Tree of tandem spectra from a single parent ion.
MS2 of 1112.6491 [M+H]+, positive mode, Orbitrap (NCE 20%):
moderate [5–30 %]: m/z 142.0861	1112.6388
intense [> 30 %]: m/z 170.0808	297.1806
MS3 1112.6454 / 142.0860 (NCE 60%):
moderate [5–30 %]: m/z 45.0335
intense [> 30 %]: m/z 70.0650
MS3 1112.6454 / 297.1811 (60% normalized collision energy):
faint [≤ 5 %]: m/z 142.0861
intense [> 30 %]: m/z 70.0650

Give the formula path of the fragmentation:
C57H90N7O15+, minus C50H78N6O13 gives C7H12NO2+
C57H90N7O15+, minus C42H65N5O11 gives C15H25N2O4+
1. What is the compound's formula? C57H89N7O15
2. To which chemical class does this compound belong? Organic acids and derivatives > Peptidomimetics
3. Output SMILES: CCC(C)C1NC(=O)C(NC(=O)C(CC(C)C)N(C)C(=O)C2CCCN2C(=O)C(C)O)C(C)OC(=O)C(Cc2ccc(OC)cc2)N(C)C(=O)C2CCCN2C(=O)C(CC(C)C)NC(=O)C(C)C(=O)C(C(C)C)OC(=O)CC1O
4. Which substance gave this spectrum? Didemnin B
